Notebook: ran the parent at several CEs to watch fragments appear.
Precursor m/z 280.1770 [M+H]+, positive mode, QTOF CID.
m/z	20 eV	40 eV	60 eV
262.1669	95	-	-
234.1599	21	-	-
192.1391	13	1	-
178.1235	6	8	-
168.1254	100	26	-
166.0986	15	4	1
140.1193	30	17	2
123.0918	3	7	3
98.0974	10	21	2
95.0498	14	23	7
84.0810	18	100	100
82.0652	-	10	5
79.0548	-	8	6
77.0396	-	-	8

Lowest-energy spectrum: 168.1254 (C7H14N5+) on top. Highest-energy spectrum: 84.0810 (C5H10N+) on top.
Fragments: 262.1669 C13H20N5O+, 192.1391 C12H18NO+, 168.1254 C7H14N5+, 98.0974 C6H12N+, 95.0498 C6H7O+, 84.0810 C5H10N+, 82.0652 C5H8N+
Formula: C13H21N5O2
Smiles: O=C(CC1(O)CCC1)N1CCCCC1Cc1nn[nH]n1
Name: 2-(1-hydroxycyclobutyl)-1-{2-[(2H-1,2,3,4-tetrazol-5-yl)methyl]piperidin-1-yl}ethan-1-one
